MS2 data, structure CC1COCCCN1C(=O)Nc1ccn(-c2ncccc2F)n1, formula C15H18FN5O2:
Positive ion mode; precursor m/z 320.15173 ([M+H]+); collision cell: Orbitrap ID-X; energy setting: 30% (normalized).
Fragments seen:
strong (>30%): 116.10685 [C6H14NO+] 205.05210 [C9H6FN4O+]
medium (5-30%): 58.06503 [C3H8N+]
weak (<5%): 72.08064 [C4H10N+] 84.04417 [C4H6NO+] 88.07557 [C4H10NO+] 98.09630 [C6H12N+] 168.12450 320.15113 [C15H19FN5O2+]
